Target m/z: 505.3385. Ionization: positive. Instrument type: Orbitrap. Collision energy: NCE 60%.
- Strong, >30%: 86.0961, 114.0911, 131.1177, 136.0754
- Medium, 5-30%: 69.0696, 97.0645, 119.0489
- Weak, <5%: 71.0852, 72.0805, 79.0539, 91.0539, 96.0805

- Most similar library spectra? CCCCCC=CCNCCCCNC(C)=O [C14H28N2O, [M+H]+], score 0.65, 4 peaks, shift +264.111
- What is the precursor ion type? [M+H]+
- So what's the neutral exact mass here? 504.3312
- Suggest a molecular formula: C27H44N4O5
- Structurally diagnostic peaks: 136.0754 = tyrosine immonium, 91.0539 = benzyl/tropylium, 86.0961 = leucine/isoleucine immonium, 72.0805 = valine immonium
- Which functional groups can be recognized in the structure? amide, phenol, benzene ring
- Enter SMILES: C(N)(=O)CCCCCNC(=O)C(NC(=O)C(Cc1ccc(O)cc1)NC(=O)CCCCC)C(C)CC
- Name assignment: dihexa
